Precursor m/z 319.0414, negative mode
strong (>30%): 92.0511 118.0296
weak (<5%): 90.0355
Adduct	[M-H]-
Neutral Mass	320.0483
Formula	C16H14Cl2N2O
Fragments	118.0296 C7H4NO-; 92.0511 C6H6N-
Groups	amide, benzene ring, pyridine, aryl chloride
Smiles	O=C(Cc1cccnc1)NC1(c2ccc(Cl)c(Cl)c2)CC1
Instrument	Bruker timsTOF Pro 2
Collision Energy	60 eV
Ccs	174.3
